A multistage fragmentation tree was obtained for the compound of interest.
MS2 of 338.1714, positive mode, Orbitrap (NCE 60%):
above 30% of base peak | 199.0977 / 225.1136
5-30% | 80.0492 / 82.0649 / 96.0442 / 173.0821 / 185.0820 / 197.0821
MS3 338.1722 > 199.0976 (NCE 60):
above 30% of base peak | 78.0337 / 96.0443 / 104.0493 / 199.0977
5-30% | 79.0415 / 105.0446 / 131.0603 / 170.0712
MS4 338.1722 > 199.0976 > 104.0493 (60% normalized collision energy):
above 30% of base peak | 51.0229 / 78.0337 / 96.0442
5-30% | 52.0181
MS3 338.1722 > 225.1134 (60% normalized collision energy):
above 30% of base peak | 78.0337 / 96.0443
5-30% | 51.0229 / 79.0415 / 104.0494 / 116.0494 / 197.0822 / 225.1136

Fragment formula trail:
C17H20N7O+ -(C6H9N3O)-> C11H11N4+
C17H20N7O+ -(C4H7N3O)-> C13H13N4+
ADDUCT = [M+H]+
FORMULA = C17H19N7O
SMILES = Cc1noc(CN2CCN(c3ccc(-c4ccccn4)nn3)CC2)n1
